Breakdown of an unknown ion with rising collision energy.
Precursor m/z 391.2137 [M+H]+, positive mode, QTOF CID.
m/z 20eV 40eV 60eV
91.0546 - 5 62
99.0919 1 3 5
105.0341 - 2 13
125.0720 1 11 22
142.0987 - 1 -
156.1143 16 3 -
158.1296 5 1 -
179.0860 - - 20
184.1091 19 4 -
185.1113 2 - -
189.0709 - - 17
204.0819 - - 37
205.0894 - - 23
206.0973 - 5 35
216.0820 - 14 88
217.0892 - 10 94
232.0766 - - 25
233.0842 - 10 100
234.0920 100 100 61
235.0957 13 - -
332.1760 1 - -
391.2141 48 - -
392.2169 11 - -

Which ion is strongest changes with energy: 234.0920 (C16H12NO+) at the low end, 233.0842 (C14H9N4+) at the high end.
1. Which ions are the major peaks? 234.0920 C16H12NO+; 233.0842 C14H9N4+; 232.0766 C16H10NO+; 217.0892 C16H11N+; 216.0820 C16H10N+; 206.0973 C15H12N+; 205.0894 C15H11N+; 204.0819 C15H10N+
2. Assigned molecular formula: C23H26N4O2
3. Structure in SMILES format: CNC(=O)CN1CCN(C(=O)c2cc3ccccc3n2Cc2ccccc2)CC1
